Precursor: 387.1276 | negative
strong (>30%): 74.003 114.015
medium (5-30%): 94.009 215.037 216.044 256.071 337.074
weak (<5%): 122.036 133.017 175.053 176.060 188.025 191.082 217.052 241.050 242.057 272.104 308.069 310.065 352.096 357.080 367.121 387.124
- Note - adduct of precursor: [M-H]-
- Formula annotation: C19H18F2N4O3
- Suggested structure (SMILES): COc1ccc(Cn2ncc(C)c2NC(=O)c2ncc(F)cc2F)cc1OC
- MS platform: Bruker timsTOF Pro 2
- CE: 40 eV
- Collision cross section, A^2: 199.3
